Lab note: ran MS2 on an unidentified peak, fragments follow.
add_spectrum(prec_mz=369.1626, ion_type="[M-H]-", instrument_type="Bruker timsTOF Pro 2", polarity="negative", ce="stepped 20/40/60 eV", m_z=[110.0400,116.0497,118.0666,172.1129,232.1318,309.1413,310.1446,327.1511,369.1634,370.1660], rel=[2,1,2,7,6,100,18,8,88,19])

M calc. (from [M-H]-): 369.1626 + 1.0073 = 370.1699 Da
formula_candidates=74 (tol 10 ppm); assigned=C21H23FN2O3; error=+1.6 ppm; rdbe=11
How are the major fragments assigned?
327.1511 C19H20FN2O2-, loss of ketene (C2H2O)
309.1413 C19H18FN2O-, loss of acetic acid (C2H4O2)
172.1129 C12H14N-, loss of C9H8FNO3
Annotation: CC(=O)OC1CCN(C(C(=O)Nc2ccc(F)cc2)c2ccccc2)CC1, C21H23FN2O3
